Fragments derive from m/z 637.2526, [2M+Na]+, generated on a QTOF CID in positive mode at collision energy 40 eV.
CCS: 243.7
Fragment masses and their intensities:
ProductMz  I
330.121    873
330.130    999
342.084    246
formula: C15H18FN3O3
